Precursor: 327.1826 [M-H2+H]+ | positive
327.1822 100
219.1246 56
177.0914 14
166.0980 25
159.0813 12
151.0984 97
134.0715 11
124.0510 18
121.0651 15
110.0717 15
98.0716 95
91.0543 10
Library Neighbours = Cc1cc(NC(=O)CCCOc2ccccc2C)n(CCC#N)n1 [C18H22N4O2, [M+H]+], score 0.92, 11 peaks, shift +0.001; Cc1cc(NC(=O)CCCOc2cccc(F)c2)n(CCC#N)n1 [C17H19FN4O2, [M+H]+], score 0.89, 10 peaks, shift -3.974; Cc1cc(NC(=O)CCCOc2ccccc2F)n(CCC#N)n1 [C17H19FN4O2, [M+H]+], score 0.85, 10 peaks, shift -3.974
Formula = C18H24N4O2
Groups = methoxy; secondary amine; benzene ring; piperidine
Smiles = COc1ccc(CNC2CCCN(c3cccnn3)C2)c(OC)c1
Instrument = Bruker timsTOF Pro 2
Collision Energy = stepped 20/40/60 eV
Ccs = 177.6
